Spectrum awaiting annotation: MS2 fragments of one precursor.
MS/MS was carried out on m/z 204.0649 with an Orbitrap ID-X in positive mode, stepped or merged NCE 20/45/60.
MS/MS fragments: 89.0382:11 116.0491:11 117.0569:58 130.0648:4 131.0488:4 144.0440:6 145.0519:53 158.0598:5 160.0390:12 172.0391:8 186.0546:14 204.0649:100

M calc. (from [M+H]+): 204.0649 - 1.0073 = 203.0576 Da
Within 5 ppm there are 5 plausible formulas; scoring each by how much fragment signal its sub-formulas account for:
C6H10ClN5O +1.2 ppm, 0%
C9H11F2NS -2.0 ppm, 37%
C5H10N5O2P +2.0 ppm, 42%
C11H9NO3 -3.1 ppm, 100%
Best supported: C11H9NO3, mass error -3.1 ppm, RDBE 8.
The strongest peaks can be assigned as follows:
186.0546 C11H8NO2+, loss of water (H2O)
172.0391 C10H6NO2+, loss of CH4O
160.0390 C9H6NO2+, loss of C2H4O
158.0598 C10H8NO+, loss of formic acid (or H2O + CO) (CH2O2)
145.0519 C9H7NO+, loss of C2H3O2
144.0440 C9H6NO+, loss of C2H4O2
130.0648 C9H8N+, loss of C2H2O3
117.0569 C8H7N+, loss of C3H3O3
116.0491 C8H6N+, loss of C3H4O3
Suggested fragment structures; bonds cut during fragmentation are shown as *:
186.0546 *C(=O)c1cn(C)c(=O)c2ccccc12
172.0391 *C(=O)c1cn(*)c(=O)c2ccccc12
158.0598 *c1cn(C)c(=O)c2ccccc12
145.0519 *c1cn(*)c(=O)c2ccccc12
Chemotaxonomic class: Isoquinolines and derivatives
Candidate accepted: Cn1cc(C(=O)O)c2ccccc2c1=O, C11H9NO3.
